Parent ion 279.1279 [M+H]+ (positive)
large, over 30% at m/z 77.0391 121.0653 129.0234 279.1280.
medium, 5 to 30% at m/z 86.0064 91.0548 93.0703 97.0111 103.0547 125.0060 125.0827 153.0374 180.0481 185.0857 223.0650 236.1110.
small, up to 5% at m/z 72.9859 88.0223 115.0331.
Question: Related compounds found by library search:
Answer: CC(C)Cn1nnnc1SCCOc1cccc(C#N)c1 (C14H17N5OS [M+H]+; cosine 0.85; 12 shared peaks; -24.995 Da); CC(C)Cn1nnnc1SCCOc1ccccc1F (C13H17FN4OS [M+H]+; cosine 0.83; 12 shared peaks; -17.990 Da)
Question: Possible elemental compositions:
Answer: C13H18N4OS (+1.8 ppm), C8H13F3N8 (-3.2 ppm), C10H16F6N2 (-4.1 ppm); 21 CHNOPSFCl formulas within 10 ppm
Question: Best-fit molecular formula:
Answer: C13H18N4OS
Question: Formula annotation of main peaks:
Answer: 223.0650 C9H11N4OS+; 129.0234 C3H5N4S+; 125.0827 C5H9N4+; 121.0653 C8H9O+; 103.0547 C8H7+; 93.0703 C7H9+; 91.0548 C7H7+; 77.0391 C6H5+
Question: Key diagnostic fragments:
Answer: 77.0391 = phenyl
Question: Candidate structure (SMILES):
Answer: C(COc1ccccc1)Sc1nnnn1CC(C)C
Question: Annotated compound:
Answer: 1-(2-methylpropyl)-5-[(2-phenoxyethyl)sulfanyl]-1H-1,2,3,4-tetrazole
Question: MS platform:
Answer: Bruker timsTOF Pro 2
Question: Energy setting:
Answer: 20/40/60 eV combined
Question: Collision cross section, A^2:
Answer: 164.4
